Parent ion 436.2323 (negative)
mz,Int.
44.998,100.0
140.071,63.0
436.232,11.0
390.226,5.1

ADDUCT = [M+HCOO]-
FORMULA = C22H33NO5
CLASS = Naphthofurans
NP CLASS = Terpenoids / Sesquiterpenoids
SMILES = O1CC2C(=CCC3C(C)(C)CCC(OC(=O)C(NC(C)=O)C(C)C)C23C)C1=O
NAME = Berkedrimane A
INSTRUMENT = Orbitrap ID-X
COLLISION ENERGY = 15% (normalized)
